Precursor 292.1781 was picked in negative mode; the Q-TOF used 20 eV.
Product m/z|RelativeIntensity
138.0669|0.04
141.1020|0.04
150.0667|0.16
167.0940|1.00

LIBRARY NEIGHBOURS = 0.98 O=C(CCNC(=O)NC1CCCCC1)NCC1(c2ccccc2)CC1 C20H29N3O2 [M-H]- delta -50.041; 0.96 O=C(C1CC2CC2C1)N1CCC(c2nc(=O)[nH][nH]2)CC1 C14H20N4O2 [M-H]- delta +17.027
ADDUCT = [M-H]-
NEUTRAL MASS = 293.1852
FORMULA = C14H23N5O2
NAME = 3-[(cyclohexylcarbamoyl)amino]-N-(1-methyl-1H-pyrazol-3-yl)propanamide
SMILES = Cn1ccc(NC(=O)CCNC(=O)NC2CCCCC2)n1
